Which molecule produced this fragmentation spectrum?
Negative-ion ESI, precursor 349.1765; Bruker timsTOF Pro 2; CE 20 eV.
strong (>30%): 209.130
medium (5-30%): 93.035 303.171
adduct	[M+HCOO]-
formula	C17H24N2O3
name	N-cyclopentyl-2-(3-phenoxypropanamido)propanamide
smiles	c1ccccc1OCCC(=O)NC(C)C(=O)NC1CCCC1
